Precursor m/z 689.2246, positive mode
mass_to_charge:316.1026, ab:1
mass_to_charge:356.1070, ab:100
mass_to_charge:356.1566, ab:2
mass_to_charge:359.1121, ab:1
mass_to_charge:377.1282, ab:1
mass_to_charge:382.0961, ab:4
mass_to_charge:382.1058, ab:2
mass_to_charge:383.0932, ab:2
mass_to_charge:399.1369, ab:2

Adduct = [2M+Na]+
Neutral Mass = 333.1176
Formula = C18H17F2NO3
Precursor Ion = C36H34F4N2NaO6+
Instrument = Bruker timsTOF Pro 2
Collision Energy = 60 eV
Ccs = 272.3
